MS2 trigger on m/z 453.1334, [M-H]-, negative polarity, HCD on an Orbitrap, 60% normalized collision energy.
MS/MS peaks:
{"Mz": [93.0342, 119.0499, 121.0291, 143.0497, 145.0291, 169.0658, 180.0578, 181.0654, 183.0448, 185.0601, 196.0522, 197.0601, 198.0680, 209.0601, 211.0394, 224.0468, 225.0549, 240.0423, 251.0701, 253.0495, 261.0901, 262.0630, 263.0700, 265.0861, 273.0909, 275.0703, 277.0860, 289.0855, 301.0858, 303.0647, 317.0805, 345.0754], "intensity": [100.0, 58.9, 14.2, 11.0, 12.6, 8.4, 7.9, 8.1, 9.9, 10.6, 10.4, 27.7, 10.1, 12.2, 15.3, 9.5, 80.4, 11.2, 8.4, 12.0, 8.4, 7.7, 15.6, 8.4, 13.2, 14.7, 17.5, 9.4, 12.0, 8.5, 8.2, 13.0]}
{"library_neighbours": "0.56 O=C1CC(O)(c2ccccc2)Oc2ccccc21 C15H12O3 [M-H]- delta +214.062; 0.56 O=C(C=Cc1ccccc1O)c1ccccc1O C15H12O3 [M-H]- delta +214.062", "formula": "C28H22O6", "fragments": "225.0549 C14H9O3-; 211.0394 C13H7O3-; 197.0601 C13H9O2-; 119.0499 C8H7O-; 93.0342 C6H5O-", "class": "Phenylpropanoids and polyketides / 2-arylbenzofuran flavonoids", "groups": "phenol; benzene ring", "smiles": "Oc1ccc(C=Cc2cc(O)cc3c2C(c2cc(O)cc(O)c2)C(c2ccc(O)cc2)O3)cc1", "name": "Epsilon-viniferin", "reported_from": "Vitis vinifera, Gnetum parvifolium, Vitis heyneana, among others"}
